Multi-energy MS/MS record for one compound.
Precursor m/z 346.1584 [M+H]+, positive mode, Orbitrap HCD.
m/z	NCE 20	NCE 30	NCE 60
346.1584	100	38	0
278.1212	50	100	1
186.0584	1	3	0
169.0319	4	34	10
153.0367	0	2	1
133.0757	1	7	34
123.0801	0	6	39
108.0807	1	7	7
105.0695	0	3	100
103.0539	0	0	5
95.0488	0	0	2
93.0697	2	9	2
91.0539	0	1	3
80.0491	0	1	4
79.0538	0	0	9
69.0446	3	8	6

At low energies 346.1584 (C18H24N3O2S+) dominates the spectrum; 105.0695 (C8H9+) does so at high energies.
Formula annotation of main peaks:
278.1212 C15H20NO2S+; 169.0319 C8H9O2S+; 133.0757 C8H9N2+; 105.0695 C8H9+
Empirical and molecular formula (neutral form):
C18H23N3O2S
Can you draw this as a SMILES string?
Cc1ccc(S(=O)(=O)N2C3CCC2CC(n2ccnc2)C3)c(C)c1
